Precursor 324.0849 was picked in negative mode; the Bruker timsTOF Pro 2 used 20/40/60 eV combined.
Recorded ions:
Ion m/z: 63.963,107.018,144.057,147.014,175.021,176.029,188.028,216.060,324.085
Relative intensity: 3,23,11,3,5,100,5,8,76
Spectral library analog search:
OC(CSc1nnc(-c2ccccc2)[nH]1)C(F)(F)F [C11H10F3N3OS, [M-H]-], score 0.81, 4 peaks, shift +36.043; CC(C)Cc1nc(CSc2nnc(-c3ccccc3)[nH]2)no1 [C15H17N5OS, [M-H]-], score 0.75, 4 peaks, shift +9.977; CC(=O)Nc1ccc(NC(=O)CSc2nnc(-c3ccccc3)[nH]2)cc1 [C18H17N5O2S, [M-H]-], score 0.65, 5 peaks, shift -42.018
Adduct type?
[M-H]-
Neutral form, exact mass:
325.0919
Suggest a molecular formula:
C14H19N3O2S2
Note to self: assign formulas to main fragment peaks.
176.029 C8H6N3S-; 144.057 C8H6N3-; 107.018 C3H7O2S-
Elucidated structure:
c1(-c2nnc(SCCCS(=O)(=O)C(C)C)[nH]2)ccccc1
